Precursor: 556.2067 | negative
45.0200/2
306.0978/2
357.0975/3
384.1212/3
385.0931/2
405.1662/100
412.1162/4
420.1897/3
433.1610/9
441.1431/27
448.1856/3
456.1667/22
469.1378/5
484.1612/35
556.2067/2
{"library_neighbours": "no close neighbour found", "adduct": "[M-H]-", "neutral_mass": "557.2153", "candidate_formulas": "C29H37Cl2N5S (-1.2 ppm), C26H32ClN7O5 (-2.5 ppm), C27H27F4N7O2 (-4.1 ppm); 231 CHNOPSFCl formulas within 5 ppm", "formula": "C26H32ClN7O5", "smiles": "CNC(=O)COc1cc2cc(Nc3nc(N4CCC(C(=O)N(C)C)CC4)ncc3Cl)cc(OC)c2n(C)c1=O", "instrument": "Orbitrap ID-X", "collision_energy": "NCE 45%"}
